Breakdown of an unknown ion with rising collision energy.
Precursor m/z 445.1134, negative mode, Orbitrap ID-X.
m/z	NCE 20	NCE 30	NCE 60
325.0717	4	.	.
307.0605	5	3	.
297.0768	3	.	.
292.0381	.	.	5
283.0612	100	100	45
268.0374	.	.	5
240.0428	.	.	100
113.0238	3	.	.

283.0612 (C16H11O5-) rules the low-energy spectrum, and 240.0428 (C14H8O4-) rules the high-energy one.
1. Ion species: [M-H]-
2. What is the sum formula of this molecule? C22H22O10
3. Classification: Benzenoids > Anthracenes
4. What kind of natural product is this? Polyketides; Polycyclic aromatic polyketides; Anthraquinones and anthrones
5. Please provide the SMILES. C1(Oc2cc(OC)cc3c2C(=O)c2c(O)cc(C)cc2C3=O)OC(CO)C(O)C(O)C1O
6. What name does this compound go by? Rheochrysin
7. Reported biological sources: Fallopia multiflora, Dermocybe canaria, Rheum webbianum and others
